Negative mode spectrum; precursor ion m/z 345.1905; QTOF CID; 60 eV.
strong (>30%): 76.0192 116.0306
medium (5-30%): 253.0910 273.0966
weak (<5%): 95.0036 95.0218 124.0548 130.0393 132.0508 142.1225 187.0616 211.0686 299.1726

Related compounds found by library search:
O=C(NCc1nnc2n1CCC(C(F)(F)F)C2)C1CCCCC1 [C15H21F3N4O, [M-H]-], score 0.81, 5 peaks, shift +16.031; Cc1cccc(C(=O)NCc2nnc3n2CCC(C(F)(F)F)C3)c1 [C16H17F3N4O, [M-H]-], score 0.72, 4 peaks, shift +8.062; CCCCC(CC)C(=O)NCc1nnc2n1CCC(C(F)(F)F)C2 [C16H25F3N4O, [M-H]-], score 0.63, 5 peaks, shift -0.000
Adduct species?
[M-H]-
Proposed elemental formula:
C16H25F3N4O
Which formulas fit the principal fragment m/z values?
273.0966 C11H12F3N4O-; 253.0910 C11H11F2N4O-
Which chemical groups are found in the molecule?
amide; trifluoromethyl
Enter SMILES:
CCCC(CCC)C(=O)NCc1nnc2n1CCC(C(F)(F)F)C2
Title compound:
2-propyl-N-{[7-(trifluoromethyl)-5H,6H,7H,8H-[1,2,4]triazolo[4,3-a]pyridin-3-yl]methyl}pentanamide
